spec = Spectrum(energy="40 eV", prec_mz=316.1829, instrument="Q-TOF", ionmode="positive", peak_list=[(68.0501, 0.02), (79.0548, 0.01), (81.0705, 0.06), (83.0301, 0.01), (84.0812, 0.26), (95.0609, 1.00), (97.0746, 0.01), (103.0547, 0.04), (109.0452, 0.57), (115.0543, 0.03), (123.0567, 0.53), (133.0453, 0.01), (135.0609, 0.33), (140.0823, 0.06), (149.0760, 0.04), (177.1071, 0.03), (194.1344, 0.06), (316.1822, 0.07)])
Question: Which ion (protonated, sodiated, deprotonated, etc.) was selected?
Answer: [M+H]+
Question: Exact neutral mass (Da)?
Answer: 315.1747
Question: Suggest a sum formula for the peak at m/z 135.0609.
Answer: C9H8F+
Question: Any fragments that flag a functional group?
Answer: 109.0452 = fluorobenzyl
Question: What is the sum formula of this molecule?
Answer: C18H22FN3O
Question: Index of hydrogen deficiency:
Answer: 9
Question: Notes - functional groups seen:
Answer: amide, benzene ring, pyrrolidine, pyrazole, aryl fluoride
Question: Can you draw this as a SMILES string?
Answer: c1cc(F)cc(CC2(C)CCCN2C(=O)Cc2cnn(C)c2)c1
